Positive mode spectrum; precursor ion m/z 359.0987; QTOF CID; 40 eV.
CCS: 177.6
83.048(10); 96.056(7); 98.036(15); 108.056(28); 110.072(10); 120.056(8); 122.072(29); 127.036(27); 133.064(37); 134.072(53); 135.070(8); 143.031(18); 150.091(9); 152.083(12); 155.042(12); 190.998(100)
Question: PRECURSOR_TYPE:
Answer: [M+H]+
Question: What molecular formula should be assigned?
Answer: C14H16F2N4O3S
Question: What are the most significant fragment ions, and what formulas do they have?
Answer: 190.998 C7H5F2O2S+; 127.036 C7H5F2+; 110.072 C5H8N3+
Question: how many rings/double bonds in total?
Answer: 8
Question: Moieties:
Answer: sulfonamide; benzene ring; aryl fluoride
Question: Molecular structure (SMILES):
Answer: Cc1ccc(S(=O)(=O)NCC2CCC(c3ncn[nH]3)O2)c(F)c1F
